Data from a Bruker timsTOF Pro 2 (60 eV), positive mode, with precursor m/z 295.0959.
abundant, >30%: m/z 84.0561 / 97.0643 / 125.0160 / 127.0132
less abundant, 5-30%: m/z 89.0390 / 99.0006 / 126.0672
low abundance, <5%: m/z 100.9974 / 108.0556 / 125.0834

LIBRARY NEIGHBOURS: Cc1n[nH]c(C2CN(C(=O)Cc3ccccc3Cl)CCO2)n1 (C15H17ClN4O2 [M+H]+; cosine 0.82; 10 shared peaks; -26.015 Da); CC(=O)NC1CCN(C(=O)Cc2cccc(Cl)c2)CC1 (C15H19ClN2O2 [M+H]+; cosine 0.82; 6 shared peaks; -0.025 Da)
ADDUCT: [M+H]+
NEUTRAL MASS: 294.0884
FORMULA: C13H15ClN4O2
FRAGMENTS: 126.0672 C5H8N3O+, 125.0834 C5H9N4+, 125.0160 C7H6Cl+, 89.0390 C7H5+, 84.0561 C3H6N3+
SMILES: C(O)C(NC(=O)Cc1ccc(Cl)cc1)c1n[nH]c(C)n1
